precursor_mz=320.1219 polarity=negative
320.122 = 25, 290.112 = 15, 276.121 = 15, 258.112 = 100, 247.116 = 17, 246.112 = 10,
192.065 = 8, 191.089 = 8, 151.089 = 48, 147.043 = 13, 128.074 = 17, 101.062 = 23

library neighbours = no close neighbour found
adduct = [M-H]-
formula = C16H17F2N3O2
neutral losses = CH2O (formaldehyde) to 290.112
smiles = O=C(NCc1cc(F)ccc1F)C1CCCOC1c1ncc[nH]1
name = (2R,3R)-N-[(2,5-difluorophenyl)methyl]-2-(1H-imidazol-2-yl)oxane-3-carboxamide
instrument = Bruker timsTOF Pro 2
collision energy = 20 eV
ccs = 191.2
